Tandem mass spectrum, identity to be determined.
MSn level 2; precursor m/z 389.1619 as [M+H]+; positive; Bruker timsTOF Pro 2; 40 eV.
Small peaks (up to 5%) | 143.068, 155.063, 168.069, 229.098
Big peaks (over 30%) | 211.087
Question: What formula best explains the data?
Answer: C22H20N4O3
Question: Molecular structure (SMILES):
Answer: NC(=O)C1CN(C(=O)c2cc(C3CC3)nn2-c2ccccc2)c2ccccc2O1
Question: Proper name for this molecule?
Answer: 4-(3-cyclopropyl-1-phenyl-1H-pyrazole-5-carbonyl)-3,4-dihydro-2H-1,4-benzoxazine-2-carboxamide
